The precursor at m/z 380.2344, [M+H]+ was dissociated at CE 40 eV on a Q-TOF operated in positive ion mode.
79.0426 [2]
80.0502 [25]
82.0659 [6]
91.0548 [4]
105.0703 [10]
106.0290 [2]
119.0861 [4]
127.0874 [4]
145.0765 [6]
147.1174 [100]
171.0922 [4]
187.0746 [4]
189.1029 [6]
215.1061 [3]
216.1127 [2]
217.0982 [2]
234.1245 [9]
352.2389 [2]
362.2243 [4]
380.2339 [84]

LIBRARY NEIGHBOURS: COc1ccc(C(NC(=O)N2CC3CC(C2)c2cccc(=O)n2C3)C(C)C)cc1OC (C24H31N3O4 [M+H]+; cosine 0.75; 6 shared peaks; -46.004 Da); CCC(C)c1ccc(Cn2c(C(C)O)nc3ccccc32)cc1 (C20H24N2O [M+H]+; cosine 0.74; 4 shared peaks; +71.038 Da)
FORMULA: C23H29N3O2
FRAGMENTS: 234.1245 C12H16N3O2+, 189.1029 C11H13N2O+, 171.0922 C11H11N2+, 147.1174 C11H15+, 145.0765 C9H9N2+, 105.0703 C8H9+, 82.0659 C5H8N+, 80.0502 C5H6N+
DIAGNOSTIC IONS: 91.0548 = benzyl/tropylium
RDBE: 11
SMILES: CC(C)c1ccc(C(C)NC(=O)C2CCN(C(=O)c3ccncc3)CC2)cc1
